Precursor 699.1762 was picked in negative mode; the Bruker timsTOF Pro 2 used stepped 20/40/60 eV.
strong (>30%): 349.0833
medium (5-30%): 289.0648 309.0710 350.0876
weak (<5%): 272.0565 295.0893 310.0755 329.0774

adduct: [2M-H]-
formula: C14H17F3N2O3S
